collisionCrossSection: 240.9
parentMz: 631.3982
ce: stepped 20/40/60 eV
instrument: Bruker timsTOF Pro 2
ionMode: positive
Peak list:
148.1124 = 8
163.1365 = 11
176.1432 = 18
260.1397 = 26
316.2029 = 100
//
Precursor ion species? [2M+H]+
Based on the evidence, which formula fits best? C18H25N3O2
Identity: 6-{[(4-tert-butylphenyl)(methyl)amino]methyl}-1,3-dimethyl-1,2,3,4-tetrahydropyrimidine-2,4-dione
Annotation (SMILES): CN(Cc1cc(=O)n(C)c(=O)n1C)c1ccc(C(C)(C)C)cc1
